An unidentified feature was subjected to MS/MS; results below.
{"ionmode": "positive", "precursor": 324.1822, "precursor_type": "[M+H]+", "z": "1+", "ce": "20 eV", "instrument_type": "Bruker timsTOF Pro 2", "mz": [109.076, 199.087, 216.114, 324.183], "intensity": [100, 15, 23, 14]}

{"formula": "C18H21N5O", "groups": "amide; benzene ring; imidazole; pyrazole", "smiles": "O=C(NC(C)(C)c1ncc[nH]1)c1ccn(CCc2ccccc2)n1"}
